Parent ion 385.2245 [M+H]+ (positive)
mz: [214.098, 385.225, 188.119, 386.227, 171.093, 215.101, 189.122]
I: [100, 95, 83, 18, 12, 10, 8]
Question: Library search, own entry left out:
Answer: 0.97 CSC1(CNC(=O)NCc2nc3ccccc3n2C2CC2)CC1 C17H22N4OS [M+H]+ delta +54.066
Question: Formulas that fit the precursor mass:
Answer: C21H28N4O3 (+2.8 ppm), C15H30F2N4O5 (-3.1 ppm), C26H28N2O (-7.7 ppm), C14H33N4O6P (+9.0 ppm); 56 CHNOPSFCl formulas within 10 ppm
Question: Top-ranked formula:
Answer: C21H28N4O3
Question: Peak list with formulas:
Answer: 214.098 C12H12N3O+; 188.119 C11H14N3+; 171.093 C11H11N2+
Question: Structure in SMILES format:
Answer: CC(NC(=O)NCc1nc2ccccc2n1C1CC1)C1CC(C(=O)O)C1(C)C
Question: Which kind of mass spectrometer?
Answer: Bruker timsTOF Pro 2
Question: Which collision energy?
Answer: 20 eV
Question: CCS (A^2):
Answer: 191.2
